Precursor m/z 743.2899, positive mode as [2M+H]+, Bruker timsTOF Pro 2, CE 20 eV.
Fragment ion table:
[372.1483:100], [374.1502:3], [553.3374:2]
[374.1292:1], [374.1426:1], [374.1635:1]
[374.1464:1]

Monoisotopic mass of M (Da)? 371.1416
So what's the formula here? C18H21N5O2S
